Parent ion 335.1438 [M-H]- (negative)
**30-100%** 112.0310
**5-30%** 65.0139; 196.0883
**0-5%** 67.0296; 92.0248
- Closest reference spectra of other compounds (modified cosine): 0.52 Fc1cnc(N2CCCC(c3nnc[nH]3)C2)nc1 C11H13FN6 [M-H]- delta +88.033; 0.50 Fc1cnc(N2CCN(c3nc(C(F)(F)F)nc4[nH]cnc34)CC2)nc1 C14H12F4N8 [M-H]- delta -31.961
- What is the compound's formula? C15H18F2N6O
- Predicted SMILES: CC(C)c1nc(N2CCN(c3ncncc3F)CC2)[nH]c(=O)c1F
- Instrument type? Orbitrap ID-X
- CE: NCE 60
